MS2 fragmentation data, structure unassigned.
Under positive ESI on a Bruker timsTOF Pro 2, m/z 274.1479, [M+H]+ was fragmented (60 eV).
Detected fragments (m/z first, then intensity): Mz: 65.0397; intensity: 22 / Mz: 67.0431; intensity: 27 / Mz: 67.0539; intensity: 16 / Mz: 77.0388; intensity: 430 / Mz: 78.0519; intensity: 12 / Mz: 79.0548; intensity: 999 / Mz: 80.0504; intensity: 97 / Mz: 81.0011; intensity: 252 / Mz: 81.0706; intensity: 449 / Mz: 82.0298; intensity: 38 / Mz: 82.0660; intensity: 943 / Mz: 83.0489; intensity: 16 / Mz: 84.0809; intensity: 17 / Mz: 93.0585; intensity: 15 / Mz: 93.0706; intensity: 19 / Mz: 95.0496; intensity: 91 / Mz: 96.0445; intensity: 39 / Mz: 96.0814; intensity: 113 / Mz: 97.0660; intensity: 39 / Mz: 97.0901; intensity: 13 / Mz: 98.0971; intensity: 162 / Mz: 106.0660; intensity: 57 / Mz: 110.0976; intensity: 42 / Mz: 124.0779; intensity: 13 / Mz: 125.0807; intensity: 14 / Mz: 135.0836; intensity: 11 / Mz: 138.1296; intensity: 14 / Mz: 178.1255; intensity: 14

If [M+H]+ is correct, the neutral compound is 274.1479 - 1.0073 = 273.1406 Da.
Elemental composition C13H23NO3S (+2.8 ppm, RDBE 3), picked from 9 formulas within 10 ppm.
Sub-formulas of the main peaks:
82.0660 C5H8N+, loss of C8H16O3S
81.0706 C6H9+, loss of C7H15NO3S
81.0011 CH5O2S+, loss of C12H19NO
79.0548 C6H7+, loss of C7H17NO3S
77.0388 C6H5+, loss of C7H19NO3S
Likely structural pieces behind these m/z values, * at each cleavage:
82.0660 *C1CCN(*)CC1
81.0011 *S(C)(=O)=O
Note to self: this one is CC1(CC(=O)N2CCC(CS(C)(=O)=O)CC2)CC1, C13H23NO3S.
